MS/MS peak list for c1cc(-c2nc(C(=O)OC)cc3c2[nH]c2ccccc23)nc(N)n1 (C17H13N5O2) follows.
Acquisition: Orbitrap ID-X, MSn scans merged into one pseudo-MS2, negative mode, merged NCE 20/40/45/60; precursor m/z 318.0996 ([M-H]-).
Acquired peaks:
41.0143 59
65.0144 45
67.0296 484
90.0097 94
164.0379 123 C11H4N2-
190.0409 278
190.0537 36
191.0488 477
192.0568 37
217.0521 94
231.0677 44
249.0668 50
250.0621 999
259.0626 42 C15H7N4O-
291.0887 823 C16H11N4O2-
318.0994 811 C17H12N5O2-
